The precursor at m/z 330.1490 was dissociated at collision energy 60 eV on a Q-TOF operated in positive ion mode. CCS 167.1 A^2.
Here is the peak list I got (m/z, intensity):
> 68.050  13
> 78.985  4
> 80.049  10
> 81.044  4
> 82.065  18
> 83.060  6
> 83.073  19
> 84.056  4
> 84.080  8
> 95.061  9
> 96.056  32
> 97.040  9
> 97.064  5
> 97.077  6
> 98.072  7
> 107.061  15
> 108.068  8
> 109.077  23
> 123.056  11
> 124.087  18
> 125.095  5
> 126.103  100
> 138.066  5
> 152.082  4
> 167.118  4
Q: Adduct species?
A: [M+H]+
Q: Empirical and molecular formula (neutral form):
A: C14H23N3O4S
Q: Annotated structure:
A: CC(C)c1nc(C2CCCN(C(=O)C(C)S(C)(=O)=O)C2)no1
